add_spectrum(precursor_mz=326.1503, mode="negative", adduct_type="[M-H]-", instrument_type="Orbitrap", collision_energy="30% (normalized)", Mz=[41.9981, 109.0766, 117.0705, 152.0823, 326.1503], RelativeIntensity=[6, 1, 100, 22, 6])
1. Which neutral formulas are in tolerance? C10H25N5O5S (-0.2 ppm), C18H21N3O3 (-2.2 ppm), C10H23ClFN7O2 (-3.1 ppm); 17 CHNOPSFCl formulas within 5 ppm
2. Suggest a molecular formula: C18H21N3O3
3. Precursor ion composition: C18H20N3O3-
4. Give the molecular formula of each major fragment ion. 152.0823 C7H10N3O-; 117.0705 C9H9-; 41.9981 CNO-
5. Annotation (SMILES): CC(C)n1ccc(C(=O)N2CC(C(=O)O)C(c3ccccc3)C2)n1
